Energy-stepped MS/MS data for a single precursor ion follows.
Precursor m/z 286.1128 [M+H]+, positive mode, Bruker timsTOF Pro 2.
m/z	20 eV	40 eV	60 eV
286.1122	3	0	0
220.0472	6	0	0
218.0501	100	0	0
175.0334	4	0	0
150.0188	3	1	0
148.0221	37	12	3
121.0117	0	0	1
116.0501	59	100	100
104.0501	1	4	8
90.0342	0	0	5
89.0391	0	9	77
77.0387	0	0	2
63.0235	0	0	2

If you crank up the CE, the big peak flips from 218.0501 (C9H8N5S+) to 116.0501 (C8H6N+).
Fragments: 218.0501 C9H8N5S+; 148.0221 C8H6NS+; 116.0501 C8H6N+; 89.0391 C7H5+
Formula: C14H15N5S
Smiles: N#Cc1ccc(CSc2nnnn2C2CCCC2)cc1
